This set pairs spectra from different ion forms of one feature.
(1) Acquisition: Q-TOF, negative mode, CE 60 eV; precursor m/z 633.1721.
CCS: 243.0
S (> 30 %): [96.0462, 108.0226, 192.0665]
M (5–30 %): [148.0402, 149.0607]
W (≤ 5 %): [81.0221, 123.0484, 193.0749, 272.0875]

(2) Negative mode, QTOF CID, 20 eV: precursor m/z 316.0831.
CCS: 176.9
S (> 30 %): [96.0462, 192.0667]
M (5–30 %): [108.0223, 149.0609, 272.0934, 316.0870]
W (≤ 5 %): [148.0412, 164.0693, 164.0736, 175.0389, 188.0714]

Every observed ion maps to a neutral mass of 317.0897 from 633.1721 as [2M-H]-; 317.0904 from 316.0831 as [M-H]-.
Formula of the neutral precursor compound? C16H15NO6
Write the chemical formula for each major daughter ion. from the [2M-H]- precursor, 192.0665 C10H10NO3-, 149.0607 C9H9O2-, 148.0402 C8H6NO2-, 108.0226 C6H4O2-, 96.0462 C5H6NO-
Connectivity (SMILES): c1cc(CNC(=O)C2Oc3ccccc3OC2C)oc1C(=O)O
